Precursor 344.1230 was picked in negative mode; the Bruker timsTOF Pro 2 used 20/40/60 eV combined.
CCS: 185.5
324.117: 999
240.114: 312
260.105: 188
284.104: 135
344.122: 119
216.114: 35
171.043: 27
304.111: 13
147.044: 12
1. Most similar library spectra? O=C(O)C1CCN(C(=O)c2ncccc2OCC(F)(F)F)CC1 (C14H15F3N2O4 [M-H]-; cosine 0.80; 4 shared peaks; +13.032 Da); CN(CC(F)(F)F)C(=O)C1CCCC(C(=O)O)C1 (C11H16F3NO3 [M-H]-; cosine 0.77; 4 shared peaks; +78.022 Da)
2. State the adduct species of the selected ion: [M-H]-
3. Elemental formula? C15H18F3N3O3
4. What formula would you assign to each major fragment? 324.117 C15H16F2N3O3-, 260.105 C13H14N3O3-, 240.114 C14H14N3O-
5. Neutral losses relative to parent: FH (hydrogen fluoride) to 324.117
6. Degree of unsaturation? 7
7. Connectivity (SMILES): O=C(CC(F)(F)F)NCC1CCCN(c2cccc(C(=O)O)n2)C1
